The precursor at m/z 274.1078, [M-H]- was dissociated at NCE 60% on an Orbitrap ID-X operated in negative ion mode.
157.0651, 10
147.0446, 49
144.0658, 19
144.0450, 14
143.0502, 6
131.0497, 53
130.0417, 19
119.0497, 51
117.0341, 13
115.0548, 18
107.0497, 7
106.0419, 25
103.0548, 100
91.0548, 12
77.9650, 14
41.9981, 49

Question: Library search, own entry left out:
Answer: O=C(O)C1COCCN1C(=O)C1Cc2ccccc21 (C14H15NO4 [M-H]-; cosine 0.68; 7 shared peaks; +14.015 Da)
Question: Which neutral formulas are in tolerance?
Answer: C13H19F2NOS (-1.7 ppm), C15H17NO4 (-2.5 ppm), C8H14FN7O3 (+3.1 ppm); 10 CHNOPSFCl formulas within 5 ppm
Question: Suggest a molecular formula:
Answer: C15H17NO4
Question: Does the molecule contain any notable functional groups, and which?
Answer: carboxylic acid, amide, benzene ring, morpholine
Question: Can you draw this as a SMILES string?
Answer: O=C(O)CC1CN(C(=O)C2Cc3ccccc32)CCO1
